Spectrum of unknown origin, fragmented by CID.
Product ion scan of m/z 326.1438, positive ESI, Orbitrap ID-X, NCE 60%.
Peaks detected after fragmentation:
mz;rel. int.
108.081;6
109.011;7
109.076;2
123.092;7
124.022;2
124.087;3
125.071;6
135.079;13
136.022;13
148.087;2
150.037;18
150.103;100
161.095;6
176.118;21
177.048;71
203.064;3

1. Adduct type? [M+H]+
2. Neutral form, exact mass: 325.1361
3. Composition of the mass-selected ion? C17H20N5S+
4. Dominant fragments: 177.048 C9H9N2S+, 176.118 C10H14N3+, 150.103 C8H12N3+, 136.022 C7H6NS+, 135.079 C7H9N3+
5. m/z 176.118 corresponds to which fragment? C10H14N3+
6. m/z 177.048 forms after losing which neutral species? C8H11N3
7. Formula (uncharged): C17H19N5S
8. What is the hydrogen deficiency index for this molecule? 11
9. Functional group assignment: aniline nitrogen, benzene ring, piperazine, thiazole, pyrimidine
10. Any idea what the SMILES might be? c12ccccc1sc(N1CCN(c3ncc(CC)cn3)CC1)n2
11. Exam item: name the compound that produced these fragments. 2-[4-(5-ethylpyrimidin-2-yl)piperazin-1-yl]-1,3-benzothiazole
